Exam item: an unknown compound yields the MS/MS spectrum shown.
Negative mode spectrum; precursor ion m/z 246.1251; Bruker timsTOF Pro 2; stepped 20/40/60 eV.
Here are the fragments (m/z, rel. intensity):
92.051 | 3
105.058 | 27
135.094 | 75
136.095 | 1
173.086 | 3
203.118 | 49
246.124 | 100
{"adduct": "[M-H]-", "formula": "C13H17N3O2", "smiles": "CNCc1cccc(NC(=O)C2(C(N)=O)CC2)c1"}
